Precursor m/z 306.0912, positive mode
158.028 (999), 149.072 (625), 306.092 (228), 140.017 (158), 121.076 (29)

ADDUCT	[M+H]+
NEUTRAL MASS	305.0834
FORMULA	C14H15N3O3S
PRECURSOR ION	C14H16N3O3S+
SMILES	c1cnccc1C(=O)NCCOC(=O)c1sc(C)nc1C
INSTRUMENT	Bruker timsTOF Pro 2
COLLISION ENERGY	20 eV
CCS	178.7
